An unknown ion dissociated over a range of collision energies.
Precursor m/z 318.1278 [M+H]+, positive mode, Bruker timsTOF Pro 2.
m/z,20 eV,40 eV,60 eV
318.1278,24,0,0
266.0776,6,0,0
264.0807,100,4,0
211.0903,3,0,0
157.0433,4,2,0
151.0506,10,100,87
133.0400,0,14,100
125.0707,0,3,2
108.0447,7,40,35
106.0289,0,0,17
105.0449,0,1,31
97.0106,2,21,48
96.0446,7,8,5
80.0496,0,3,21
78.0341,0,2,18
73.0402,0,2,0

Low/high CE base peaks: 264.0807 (C12H14N3O2S+) / 133.0400 (C7H5N2O+).
1. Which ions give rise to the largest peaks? 264.0807 C12H14N3O2S+, 151.0506 C7H7N2O2+, 133.0400 C7H5N2O+, 108.0447 C6H6NO+, 106.0289 C6H4NO+, 105.0449 C6H5N2+, 97.0106 C5H5S+, 80.0496 C5H6N+
2. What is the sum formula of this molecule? C16H19N3O2S
3. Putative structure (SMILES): O=C(NCc1ccc(OCC2CC2)nc1)NCc1ccsc1
4. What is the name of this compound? 1-{[6-(cyclopropylmethoxy)pyridin-3-yl]methyl}-3-[(thiophen-3-yl)methyl]urea
